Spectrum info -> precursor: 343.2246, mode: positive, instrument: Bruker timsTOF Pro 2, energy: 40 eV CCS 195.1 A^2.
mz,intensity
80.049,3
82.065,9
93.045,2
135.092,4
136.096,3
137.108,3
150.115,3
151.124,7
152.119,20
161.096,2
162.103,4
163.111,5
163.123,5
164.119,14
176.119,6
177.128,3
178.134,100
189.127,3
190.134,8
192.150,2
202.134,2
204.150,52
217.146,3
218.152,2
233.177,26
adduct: [M+H]+
formula: C18H26N6O
groups: tertiary amine, piperazine, pyrimidine
smiles: Cc1cc(N2CCN(Cc3noc(C4CC4)n3)CC2)nc(C(C)C)n1
